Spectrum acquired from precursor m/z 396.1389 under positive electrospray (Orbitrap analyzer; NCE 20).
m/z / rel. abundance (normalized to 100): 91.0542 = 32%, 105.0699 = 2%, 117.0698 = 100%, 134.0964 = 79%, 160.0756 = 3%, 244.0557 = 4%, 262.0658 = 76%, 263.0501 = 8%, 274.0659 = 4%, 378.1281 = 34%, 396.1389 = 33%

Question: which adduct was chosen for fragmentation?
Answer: [M+H]+
Question: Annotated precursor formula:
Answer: C16H17F3N7O2+
Question: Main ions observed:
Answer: 378.1281 C16H15F3N7O+, 274.0659 C8H7F3N7O+, 262.0658 C7H7F3N7O+, 244.0557 C7H5F3N7+, 160.0756 C10H10NO+, 134.0964 C9H12N+, 117.0698 C9H9+, 91.0542 C7H7+
Question: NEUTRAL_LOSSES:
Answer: H2O (water) to 378.1281
Question: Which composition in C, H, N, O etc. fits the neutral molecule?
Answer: C16H16F3N7O2
Question: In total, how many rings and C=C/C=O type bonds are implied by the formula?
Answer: 11
Question: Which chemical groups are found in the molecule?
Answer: amide, alcohol, benzene ring, trifluoromethyl
Question: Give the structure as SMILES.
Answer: Cc1nc(C(=O)NC(CO)Cc2ccccc2)nn1-c1n[nH]c(C(F)(F)F)n1
